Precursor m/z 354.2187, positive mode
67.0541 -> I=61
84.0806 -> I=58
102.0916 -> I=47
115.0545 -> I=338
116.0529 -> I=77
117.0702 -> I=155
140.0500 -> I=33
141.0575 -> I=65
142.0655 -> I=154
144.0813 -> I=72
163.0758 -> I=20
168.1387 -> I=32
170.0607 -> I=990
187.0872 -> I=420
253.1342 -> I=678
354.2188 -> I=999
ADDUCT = [M+H]+
CANDIDATE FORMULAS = C14H27N9S (+1.2 ppm), C11H28FN9OS (-2.1 ppm), C21H27N3O2 (+3.1 ppm), C16H28ClN7 (+5.5 ppm), C14H24FN9O (+7.5 ppm); 30 CHNOPSFCl formulas within 10 ppm
FORMULA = C21H27N3O2
PRECURSOR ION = C21H28N3O2+
GROUPS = amide; methoxy; tertiary amine; nitrile; benzene ring; pyrrolidine
SMILES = COC1CCN(C2CCCC2NC(=O)c2ccc(C3(C#N)CC3)cc2)C1
INSTRUMENT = Bruker timsTOF Pro 2
COLLISION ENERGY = stepped 20/40/60 eV
CCS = 197.2
